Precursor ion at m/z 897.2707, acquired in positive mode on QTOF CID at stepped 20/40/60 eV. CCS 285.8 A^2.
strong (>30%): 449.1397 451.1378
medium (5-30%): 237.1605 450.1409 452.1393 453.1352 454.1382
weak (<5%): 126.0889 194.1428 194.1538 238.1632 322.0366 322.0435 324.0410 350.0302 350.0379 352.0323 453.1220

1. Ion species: [2M+H]+
2. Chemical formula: C23H26Cl2N2O3
3. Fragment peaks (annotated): 237.1605 C13H21N2O2+
4. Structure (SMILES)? O=C(c1ccc(-c2cccc(Cl)c2Cl)o1)N1CCC(C(=O)N2CCCCCC2)CC1
